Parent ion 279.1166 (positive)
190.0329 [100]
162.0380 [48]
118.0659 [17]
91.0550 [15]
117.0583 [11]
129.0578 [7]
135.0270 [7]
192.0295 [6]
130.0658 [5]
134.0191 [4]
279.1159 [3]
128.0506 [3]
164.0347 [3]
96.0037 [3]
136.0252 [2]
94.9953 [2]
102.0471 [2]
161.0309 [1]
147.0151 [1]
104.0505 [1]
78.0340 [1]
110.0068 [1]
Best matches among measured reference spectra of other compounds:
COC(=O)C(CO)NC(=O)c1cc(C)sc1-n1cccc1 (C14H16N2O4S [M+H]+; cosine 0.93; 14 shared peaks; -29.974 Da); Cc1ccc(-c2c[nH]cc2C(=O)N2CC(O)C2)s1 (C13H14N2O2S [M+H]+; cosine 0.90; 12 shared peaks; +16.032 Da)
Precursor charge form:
[M+H]+
Calc. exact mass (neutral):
278.1089
Molecular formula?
C14H18N2O2S
Candidate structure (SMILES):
C(C)(CCO)NC(=O)c1cc(C)sc1-n1cccc1
MS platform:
Bruker timsTOF Pro 2
CE:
20/40/60 eV combined
CCS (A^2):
160.5
